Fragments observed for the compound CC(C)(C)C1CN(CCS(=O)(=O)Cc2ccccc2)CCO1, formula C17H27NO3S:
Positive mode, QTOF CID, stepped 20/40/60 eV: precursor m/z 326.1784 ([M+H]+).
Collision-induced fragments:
strong (>30%): 326.1788 [C17H28NO3S+] 91.0546 [C7H7+]
medium (5-30%): 256.1005 [C12H18NO3S+] 156.1386 [C9H18NO+] 100.0761 [C5H10NO+] 86.0605 [C4H8NO+]
weak (<5%): 270.1160 [C13H20NO3S+] 226.0902 [C11H16NO2S+]
